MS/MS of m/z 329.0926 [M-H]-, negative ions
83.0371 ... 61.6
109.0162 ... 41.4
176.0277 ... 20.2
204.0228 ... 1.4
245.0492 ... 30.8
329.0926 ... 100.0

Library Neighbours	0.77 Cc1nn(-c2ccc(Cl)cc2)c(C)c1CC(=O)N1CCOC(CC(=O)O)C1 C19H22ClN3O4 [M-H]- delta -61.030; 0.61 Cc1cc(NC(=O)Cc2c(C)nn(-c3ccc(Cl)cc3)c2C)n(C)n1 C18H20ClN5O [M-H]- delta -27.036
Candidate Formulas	C15H15ClN6O (+0.9 ppm), C14H19ClF4O2 (-3.3 ppm), C12H23FO5S2 (+8.4 ppm); 77 CHNOPSFCl formulas within 10 ppm
Formula	C15H15ClN6O
Smiles	Cc1nn(-c2ccc(Cl)cc2)c(C)c1CC(=O)Nc1nnc[nH]1
Instrument	Bruker timsTOF Pro 2
Collision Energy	stepped 20/40/60 eV
Ccs	183.7
